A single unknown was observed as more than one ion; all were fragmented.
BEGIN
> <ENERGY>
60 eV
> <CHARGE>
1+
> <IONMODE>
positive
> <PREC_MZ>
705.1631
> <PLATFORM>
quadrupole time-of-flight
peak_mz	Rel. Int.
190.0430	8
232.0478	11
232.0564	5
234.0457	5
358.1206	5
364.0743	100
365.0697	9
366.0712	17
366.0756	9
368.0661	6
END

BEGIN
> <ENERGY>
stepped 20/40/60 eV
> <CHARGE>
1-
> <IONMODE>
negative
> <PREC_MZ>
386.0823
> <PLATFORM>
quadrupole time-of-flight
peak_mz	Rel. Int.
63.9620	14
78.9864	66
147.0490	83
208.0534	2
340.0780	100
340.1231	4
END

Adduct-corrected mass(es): 341.0869 from 705.1631 as [2M+Na]+; 341.0841 from 386.0823 as [M+HCOO]-.
- Candidate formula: C16H20ClNO3S
- Assigned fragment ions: from the [2M+Na]+ precursor, 364.0743 C16H20ClNNaO3S+
- SMILES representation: O=C(CS(=O)(=O)C1CCCC1)NC1CCc2cc(Cl)ccc21
